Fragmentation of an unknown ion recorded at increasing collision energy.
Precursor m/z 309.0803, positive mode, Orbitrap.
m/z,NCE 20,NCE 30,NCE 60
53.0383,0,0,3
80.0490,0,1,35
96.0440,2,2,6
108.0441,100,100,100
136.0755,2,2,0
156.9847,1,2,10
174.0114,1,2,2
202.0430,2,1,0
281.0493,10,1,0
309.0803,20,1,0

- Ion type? [M+H]+
- Main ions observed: 156.9847 C7H3ClFO+; 108.0441 C6H6NO+; 80.0490 C5H6N+
- Predicted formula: C15H14ClFN2O2
- Compound: 2-CHLORO-N-[(2-ETHOXYPYRIDIN-3-YL)METHYL]-5-FLUOROBENZAMIDE
- Suggested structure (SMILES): CCOc1ncccc1CNC(=O)c1cc(F)ccc1Cl
